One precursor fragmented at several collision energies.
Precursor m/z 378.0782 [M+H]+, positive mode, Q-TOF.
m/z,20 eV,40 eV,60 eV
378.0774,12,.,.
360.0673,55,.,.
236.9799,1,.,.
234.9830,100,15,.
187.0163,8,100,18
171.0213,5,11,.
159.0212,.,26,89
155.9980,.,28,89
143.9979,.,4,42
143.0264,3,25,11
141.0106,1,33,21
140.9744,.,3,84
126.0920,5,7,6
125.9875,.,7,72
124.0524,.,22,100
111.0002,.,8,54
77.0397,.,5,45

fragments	360.0673 C15H19ClNO5S+, 234.9830 C8H8ClO4S+, 171.0213 C8H8ClO2+, 159.0212 C7H8ClO2+, 143.0264 C7H8ClO+, 141.0106 C7H6ClO+, 111.0002 C6H4Cl+, 77.0397 C6H5+
formula	C15H20ClNO6S
smiles	COc1cc(OC)c(S(=O)(=O)N2CCCC(CC(=O)O)C2)cc1Cl
